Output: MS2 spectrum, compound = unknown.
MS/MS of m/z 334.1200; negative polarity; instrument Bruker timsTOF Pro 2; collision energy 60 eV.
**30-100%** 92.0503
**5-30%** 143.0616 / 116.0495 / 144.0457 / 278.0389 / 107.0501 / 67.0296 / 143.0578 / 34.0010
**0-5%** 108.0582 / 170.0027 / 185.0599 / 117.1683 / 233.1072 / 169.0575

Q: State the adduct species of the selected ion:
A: [M-H]-
Q: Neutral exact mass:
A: 335.1270
Q: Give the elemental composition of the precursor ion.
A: C19H16N3O3-
Q: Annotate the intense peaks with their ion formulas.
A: 144.0457 C9H6NO-, 143.0616 C9H7N2-, 92.0503 C6H6N-, 67.0296 C3H3N2-
Q: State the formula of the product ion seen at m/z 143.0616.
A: C9H7N2-
Q: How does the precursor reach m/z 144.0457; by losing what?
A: C10H10N2O2
Q: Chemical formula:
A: C19H17N3O3
Q: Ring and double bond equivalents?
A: 13
Q: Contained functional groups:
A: carboxylic acid, amide, benzene ring, pyrazole
Q: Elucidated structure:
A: O=C(O)CCc1ccc(NC(=O)c2ccn(-c3ccccc3)n2)cc1
Q: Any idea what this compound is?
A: 3-[4-(1-phenyl-1H-pyrazole-3-amido)phenyl]propanoic acid
